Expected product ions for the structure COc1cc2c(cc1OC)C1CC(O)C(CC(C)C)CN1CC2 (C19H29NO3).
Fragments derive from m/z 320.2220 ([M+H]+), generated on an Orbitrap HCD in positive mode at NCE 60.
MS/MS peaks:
       m/z    rel_int annotation
    55.054        169      C4H7+
    69.070        169      C5H9+
   105.070        181      C8H9+
   150.068        583   C9H10O2+
   165.091        999  C10H13O2+
   177.092        125  C11H13O2+
   190.087        553 C11H12NO2+
   192.102        366 C11H14NO2+
   205.110        299 C12H15NO2+
   218.118        253 C13H16NO2+
   230.118        458 C14H16NO2+
   237.090        127
   258.150        124 C16H20NO2+
   258.186        124  C17H24NO+
   274.181        512 C17H24NO2+
   286.181        408 C18H24NO2+
